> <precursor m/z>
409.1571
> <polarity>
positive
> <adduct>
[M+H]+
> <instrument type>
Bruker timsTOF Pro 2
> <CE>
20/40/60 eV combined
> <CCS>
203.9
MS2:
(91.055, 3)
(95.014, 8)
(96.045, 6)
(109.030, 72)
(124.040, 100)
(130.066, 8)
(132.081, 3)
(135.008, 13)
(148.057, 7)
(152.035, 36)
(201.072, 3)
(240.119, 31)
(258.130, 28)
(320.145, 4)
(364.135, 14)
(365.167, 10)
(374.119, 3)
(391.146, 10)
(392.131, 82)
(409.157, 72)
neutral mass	408.1485
precursor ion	C23H22FN2O4+
fragments	392.131 C23H19FNO4+, 258.130 C16H17FNO+, 240.119 C16H15FN+
neutral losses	H3N (ammonia) to 392.131
formula	C23H21FN2O4
rdbe	14
groups	amide; benzene ring; morpholine; furan; aryl fluoride
smiles	NC(=O)Cc1occc1C(=O)N1CC(c2ccccc2)OC(c2ccc(F)cc2)C1
